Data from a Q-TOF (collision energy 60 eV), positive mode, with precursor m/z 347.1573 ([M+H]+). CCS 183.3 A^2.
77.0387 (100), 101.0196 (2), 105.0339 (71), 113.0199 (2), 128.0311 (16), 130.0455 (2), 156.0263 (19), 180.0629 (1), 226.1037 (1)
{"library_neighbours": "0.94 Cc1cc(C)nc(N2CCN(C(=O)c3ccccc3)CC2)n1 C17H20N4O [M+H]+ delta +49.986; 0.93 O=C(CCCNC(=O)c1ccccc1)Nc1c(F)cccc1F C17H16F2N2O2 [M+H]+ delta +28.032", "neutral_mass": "346.1493", "candidate_formulas": "C19H20F2N2O2 (+2.1 ppm), C24H23Cl (+3.5 ppm), C17H28FO2PS (-9.1 ppm); 67 CHNOPSFCl formulas within 10 ppm", "formula": "C19H20F2N2O2", "precursor_ion": "C19H21F2N2O2+", "smiles": "CCN(C(=O)CCCNC(=O)c1ccccc1)c1ccc(F)c(F)c1"}
